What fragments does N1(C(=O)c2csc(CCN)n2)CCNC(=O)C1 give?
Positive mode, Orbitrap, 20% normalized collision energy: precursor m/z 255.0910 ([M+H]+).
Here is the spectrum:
m/z 144.011 intensidad 4
m/z 169.043 intensidad 12 <C7H9N2OS+>
m/z 173.038 intensidad 22
m/z 198.069 intensidad 33 <C8H12N3OS+>
m/z 210.069 intensidad 6 <C9H12N3OS+>
m/z 226.064 intensidad 85 <C9H12N3O2S+>
m/z 227.096 intensidad 5 <C9H15N4OS+>
m/z 255.091 intensidad 100 <C10H15N4O2S+>
